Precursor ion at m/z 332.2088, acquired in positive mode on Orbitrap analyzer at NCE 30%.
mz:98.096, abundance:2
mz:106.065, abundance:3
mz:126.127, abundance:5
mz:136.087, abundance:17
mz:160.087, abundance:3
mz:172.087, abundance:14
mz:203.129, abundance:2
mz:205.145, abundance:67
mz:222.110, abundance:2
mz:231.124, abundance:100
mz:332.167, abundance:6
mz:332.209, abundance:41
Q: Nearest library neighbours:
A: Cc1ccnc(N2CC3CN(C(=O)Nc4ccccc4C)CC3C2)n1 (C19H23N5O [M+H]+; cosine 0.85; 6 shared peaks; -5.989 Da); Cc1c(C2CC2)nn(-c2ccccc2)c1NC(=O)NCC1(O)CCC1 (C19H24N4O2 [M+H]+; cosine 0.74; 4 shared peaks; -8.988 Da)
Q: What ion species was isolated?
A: [M+H]+
Q: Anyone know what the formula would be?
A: C17H25N5O2
Q: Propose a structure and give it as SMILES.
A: C1COCCC1NC(=O)N1CC2CN(c3nccc(C)n3)CC2C1
